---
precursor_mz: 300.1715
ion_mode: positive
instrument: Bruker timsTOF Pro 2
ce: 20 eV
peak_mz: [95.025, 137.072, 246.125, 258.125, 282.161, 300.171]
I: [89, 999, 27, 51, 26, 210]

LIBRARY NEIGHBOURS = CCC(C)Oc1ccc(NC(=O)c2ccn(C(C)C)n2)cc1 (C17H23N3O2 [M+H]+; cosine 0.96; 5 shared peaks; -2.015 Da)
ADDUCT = [M+H]+
FORMULA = C17H21N3O2
PRECURSOR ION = C17H22N3O2+
NEUTRAL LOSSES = C3H6 (propene) to 258.125
SMILES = c1cc(OCC2CC2)ccc1NC(=O)c1ccn(C(C)C)n1
